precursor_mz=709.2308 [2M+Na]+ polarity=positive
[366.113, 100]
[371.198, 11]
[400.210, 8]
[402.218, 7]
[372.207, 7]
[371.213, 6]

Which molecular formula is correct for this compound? C19H18FNO4. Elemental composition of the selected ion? C38H36F2N2NaO8+. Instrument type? Bruker timsTOF Pro 2. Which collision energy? 20 eV. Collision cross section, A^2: 292.0.
